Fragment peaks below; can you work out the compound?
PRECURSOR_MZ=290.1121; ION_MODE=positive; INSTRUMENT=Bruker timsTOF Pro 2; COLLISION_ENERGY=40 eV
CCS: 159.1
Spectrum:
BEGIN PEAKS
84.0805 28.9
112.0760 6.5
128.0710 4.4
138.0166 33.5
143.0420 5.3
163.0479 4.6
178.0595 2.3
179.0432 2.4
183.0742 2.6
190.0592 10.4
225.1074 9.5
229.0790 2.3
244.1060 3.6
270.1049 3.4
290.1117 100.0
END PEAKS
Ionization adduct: [M+H]+. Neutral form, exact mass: 289.1038. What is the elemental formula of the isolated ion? C12H15F3N3O2+. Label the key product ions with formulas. 225.1074 C11H13F2N3+; 190.0592 C7H7F3N3+; 84.0805 C5H10N+. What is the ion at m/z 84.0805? C5H10N+. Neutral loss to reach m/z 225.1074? CH2FO2. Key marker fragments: 84.0805 = tetrahydropyridinium (piperidine type). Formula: C12H14F3N3O2. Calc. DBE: 6. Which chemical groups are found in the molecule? carboxylic acid, piperidine, pyrimidine, trifluoromethyl. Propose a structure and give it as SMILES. Cc1nc(N2CCCC(C(=O)O)C2)cc(C(F)(F)F)n1.
